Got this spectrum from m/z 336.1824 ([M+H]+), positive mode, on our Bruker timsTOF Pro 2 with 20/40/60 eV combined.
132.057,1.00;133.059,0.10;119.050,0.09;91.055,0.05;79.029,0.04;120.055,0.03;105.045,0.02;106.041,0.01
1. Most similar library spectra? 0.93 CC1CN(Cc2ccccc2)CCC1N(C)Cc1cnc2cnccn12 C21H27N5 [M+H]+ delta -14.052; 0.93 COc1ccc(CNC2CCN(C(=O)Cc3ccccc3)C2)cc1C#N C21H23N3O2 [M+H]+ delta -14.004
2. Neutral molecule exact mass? 335.1746
3. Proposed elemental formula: C19H21N5O
4. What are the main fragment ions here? 132.057 C7H6N3+, 119.050 C8H7O+, 91.055 C7H7+
5. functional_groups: amide; tertiary amine; benzene ring; piperazine; imidazole
6. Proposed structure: Cc1ccc(C(=O)N2CCN(Cc3cnc4cnccn34)CC2)cc1
